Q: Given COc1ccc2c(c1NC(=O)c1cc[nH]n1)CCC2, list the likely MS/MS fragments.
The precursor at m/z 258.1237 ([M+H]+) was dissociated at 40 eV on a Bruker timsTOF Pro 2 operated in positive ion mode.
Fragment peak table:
moz <- c(91.0546, 95.0245, 115.0550, 148.0763, 149.0839, 164.1079, 208.0876, 224.0826, 225.0897, 240.1154)
i <- c(2, 100, 3, 2, 18, 12, 2, 4, 3, 2)
label <- c("C7H7+", "C4H3N2O+", "C9H7+", "C9H10NO+", "C9H11NO+", "C10H14NO+", "C13H10N3+", "C13H10N3O+", "C13H11N3O+", "C14H14N3O+")
